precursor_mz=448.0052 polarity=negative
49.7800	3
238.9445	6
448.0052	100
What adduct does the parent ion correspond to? [M-H]-. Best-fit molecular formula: C19H17BrClN3O3. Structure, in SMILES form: O=C(CCCn1c(=O)[nH]c2ccc(Br)cc2c1=O)NCc1cccc(Cl)c1. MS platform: Orbitrap ID-X. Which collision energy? NCE 20.
